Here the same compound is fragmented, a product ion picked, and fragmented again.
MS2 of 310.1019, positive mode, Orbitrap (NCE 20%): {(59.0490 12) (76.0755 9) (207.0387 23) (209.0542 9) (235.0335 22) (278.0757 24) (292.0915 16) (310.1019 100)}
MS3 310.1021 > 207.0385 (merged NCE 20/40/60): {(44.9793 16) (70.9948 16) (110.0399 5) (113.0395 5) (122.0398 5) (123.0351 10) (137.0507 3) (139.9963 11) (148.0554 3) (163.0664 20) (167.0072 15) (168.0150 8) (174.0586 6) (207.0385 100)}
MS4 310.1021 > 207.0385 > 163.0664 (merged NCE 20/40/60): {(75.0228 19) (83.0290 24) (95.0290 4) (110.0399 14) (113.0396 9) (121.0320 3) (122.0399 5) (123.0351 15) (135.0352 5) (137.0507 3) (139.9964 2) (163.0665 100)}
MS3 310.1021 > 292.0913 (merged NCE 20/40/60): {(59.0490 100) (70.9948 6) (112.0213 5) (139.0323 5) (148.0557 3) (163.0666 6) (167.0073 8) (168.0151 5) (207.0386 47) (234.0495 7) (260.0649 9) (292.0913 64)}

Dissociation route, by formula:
C14H17FN3O2S+ -(C4H9NO2)-> C10H8FN2S+ -(CS)-> C9H8FN2+
C14H17FN3O2S+ -(H2O)-> C14H15FN3OS+
Adduct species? [M+H]+. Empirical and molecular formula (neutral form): C14H16FN3O2S. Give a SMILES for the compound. COCCNC(=O)Cc1csc(Nc2ccc(F)cc2)n1.
